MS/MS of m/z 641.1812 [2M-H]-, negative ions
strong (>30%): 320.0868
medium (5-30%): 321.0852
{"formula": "C12H14F3N3O4", "instrument": "Bruker timsTOF Pro 2", "collision_energy": "40 eV", "ccs": "232.0"}
